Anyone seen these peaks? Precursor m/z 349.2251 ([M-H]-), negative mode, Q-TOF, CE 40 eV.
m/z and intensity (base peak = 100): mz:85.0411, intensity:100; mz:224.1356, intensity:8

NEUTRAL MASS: 350.2318
CANDIDATE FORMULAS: C18H30N4O3 (+1.7 ppm), C18H30F4N2 (-6.1 ppm), C13H28F2N8O (-8.7 ppm); 20 CHNOPSFCl formulas within 10 ppm
FORMULA: C18H30N4O3
FRAGMENTS: 85.0411 C3H5N2O-
RDBE: 6
SMILES: c1c(C(CC)CC)noc1C(=O)NCCNC(=O)NC1CCCCC1
